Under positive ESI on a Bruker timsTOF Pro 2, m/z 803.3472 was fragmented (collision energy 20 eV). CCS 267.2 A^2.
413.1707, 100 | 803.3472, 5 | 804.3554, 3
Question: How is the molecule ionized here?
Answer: [2M+Na]+
Question: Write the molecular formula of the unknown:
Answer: C21H22N6O2
Question: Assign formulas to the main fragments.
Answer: 413.1707 C21H22N6NaO2+
